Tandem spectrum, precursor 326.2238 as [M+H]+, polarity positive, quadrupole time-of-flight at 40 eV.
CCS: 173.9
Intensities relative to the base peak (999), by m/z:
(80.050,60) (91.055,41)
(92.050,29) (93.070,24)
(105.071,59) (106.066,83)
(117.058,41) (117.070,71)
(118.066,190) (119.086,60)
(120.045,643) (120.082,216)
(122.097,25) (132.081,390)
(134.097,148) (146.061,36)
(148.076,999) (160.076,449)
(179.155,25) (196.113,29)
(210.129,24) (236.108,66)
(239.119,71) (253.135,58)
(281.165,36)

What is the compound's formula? C20H27N3O
Enter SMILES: N(CCc1cccc(CN(C)C)c1)C(=O)c1cc[nH]c1C1CCC1
